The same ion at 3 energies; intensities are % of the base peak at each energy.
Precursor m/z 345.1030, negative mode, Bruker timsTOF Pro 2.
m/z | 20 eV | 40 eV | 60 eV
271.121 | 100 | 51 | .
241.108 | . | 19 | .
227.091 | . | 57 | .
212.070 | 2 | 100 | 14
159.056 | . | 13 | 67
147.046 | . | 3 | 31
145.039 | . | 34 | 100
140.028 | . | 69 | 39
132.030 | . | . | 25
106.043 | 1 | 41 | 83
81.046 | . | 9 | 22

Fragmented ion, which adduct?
[M-H]-
Provide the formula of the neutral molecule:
C16H18N4O3S
Annotation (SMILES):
Cc1cc(N)nc(SCC(=O)Nc2ccc3c(c2)OCCCO3)n1
Record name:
2-[(4-amino-6-methylpyrimidin-2-yl)sulfanyl]-N-(3,4-dihydro-2H-1,5-benzodioxepin-7-yl)acetamide
